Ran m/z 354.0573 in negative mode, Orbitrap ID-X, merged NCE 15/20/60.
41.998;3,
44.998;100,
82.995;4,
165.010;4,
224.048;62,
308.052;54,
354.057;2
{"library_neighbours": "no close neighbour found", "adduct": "[M+HCOO]-", "candidate_formulas": "C15H16ClNO2S (+0.2 ppm), C10H17Cl2N5S (+3.0 ppm), C16H8F5N (+4.6 ppm), C13H15N3O2S2 (-4.8 ppm); 33 CHNOPSFCl formulas within 5 ppm", "formula": "C15H16ClNO2S", "fragments": "308.052 C15H15ClNO2S-; 224.048 C11H11ClNO2-; 82.995 C4H3S-", "neutral_losses": "CH2O2 (formic acid from the adduct) to 308.052", "diagnostic_ions": "41.998 = cyanate", "groups": "amide, alcohol, benzene ring, thiophene, aryl chloride", "smiles": "O=C(CCc1cccc(Cl)c1)NCC(O)c1cccs1"}
